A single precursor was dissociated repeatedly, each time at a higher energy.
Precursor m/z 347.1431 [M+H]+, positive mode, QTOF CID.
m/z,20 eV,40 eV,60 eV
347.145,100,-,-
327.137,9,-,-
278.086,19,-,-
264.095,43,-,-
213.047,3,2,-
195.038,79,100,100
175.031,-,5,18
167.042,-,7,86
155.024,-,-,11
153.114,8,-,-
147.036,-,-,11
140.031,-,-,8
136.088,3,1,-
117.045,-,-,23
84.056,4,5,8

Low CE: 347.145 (C16H17F2N6O+) most intense. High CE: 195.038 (C9H5F2N2O+) most intense.
1. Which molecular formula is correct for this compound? C16H16F2N6O
2. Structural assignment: Cn1cnnc1C1CCCN1C(=O)c1cccc2[nH]c(C(F)F)nc12
